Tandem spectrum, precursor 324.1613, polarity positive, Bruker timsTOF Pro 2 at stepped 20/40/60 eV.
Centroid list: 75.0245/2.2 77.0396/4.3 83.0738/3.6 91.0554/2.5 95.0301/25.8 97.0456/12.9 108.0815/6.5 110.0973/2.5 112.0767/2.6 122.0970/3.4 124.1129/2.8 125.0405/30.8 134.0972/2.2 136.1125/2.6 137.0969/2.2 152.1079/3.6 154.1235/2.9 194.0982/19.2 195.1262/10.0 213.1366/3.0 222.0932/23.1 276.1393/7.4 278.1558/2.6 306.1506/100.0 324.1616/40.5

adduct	[M+H]+
formula	C17H22FNO4
smiles	c1(F)ccc(OCC(=O)N2CCCC2C2COCCC2O)cc1
